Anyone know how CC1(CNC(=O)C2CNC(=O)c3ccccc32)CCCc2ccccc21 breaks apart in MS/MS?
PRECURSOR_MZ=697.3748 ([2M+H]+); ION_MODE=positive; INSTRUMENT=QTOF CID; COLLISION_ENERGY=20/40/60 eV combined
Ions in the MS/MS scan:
117.071 9
159.118 26
162.056 25
191.083 7
320.165 39
349.191 100
697.379 3
CCS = 260.0
